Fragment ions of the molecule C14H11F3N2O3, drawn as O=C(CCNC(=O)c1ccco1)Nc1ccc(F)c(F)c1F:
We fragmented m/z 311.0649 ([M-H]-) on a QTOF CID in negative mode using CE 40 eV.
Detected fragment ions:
strong (>30%): 146.0226 168.0267
medium (5-30%): 154.0113
weak (<5%): 86.0038 106.0102 126.0160 180.0267
